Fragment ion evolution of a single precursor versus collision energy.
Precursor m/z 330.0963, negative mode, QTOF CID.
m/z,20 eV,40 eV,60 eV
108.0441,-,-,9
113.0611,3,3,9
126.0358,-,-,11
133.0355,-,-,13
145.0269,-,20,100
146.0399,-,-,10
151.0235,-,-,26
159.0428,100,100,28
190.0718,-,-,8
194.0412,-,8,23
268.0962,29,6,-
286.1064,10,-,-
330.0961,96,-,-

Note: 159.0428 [C8H6F3-] is the top peak at low CE, replaced by 145.0269 [C7H4F3-] once the energy is high.
1. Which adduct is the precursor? [M-H]-
2. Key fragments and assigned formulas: 268.0962 C14H13F3NO-, 159.0428 C8H6F3-, 151.0235 C8H3F2N-, 145.0269 C7H4F3-
3. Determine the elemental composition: C15H16F3NO4
4. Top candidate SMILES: O=C(O)CN(Cc1ccc(C(F)(F)F)cc1)C(=O)C1CCCO1
